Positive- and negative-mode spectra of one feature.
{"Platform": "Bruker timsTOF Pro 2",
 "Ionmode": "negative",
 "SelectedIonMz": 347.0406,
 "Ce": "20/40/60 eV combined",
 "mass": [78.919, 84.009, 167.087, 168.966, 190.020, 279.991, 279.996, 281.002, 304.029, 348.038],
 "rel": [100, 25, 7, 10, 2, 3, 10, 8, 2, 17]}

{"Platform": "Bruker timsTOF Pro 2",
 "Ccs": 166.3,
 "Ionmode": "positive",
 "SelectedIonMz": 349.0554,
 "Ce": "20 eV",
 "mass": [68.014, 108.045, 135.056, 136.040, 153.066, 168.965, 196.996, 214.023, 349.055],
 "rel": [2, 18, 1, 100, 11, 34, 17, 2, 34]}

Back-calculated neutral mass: 348.0479 from 347.0406 as [M-H]-, 348.0481 from 349.0554 as [M+H]+.
FORMULA	C16H17BrN2O2
FRAGMENTS	from the [M+H]+ precursor, 196.996 C9H10Br+; 168.965 C7H6Br+; 153.066 C7H9N2O2+; 136.040 C7H6NO2+; 108.045 C6H6NO+
SMILES	CC(Cc1ccccc1Br)NC(=O)c1conc1C1CC1
